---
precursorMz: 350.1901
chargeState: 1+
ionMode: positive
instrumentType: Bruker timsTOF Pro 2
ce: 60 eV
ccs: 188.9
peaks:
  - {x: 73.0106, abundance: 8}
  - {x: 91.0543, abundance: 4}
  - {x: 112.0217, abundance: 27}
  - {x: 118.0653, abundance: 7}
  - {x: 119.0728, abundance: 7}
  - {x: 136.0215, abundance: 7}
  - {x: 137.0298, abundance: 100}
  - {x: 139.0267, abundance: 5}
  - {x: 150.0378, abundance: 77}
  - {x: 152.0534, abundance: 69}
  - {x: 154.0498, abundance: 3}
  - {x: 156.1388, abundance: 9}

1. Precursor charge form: [M+H]+
2. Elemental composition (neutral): C18H27N3O2S
3. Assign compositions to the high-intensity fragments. 156.1388 C9H18NO+; 152.0534 C8H10NS+; 150.0378 C8H8NS+; 137.0298 C7H7NS+; 112.0217 C5H6NS+
4. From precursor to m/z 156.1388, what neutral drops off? C9H10N2OS
5. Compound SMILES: Cc1cnc(C(NC(=O)N2CCC(C3CCCO3)CC2)C2CC2)s1
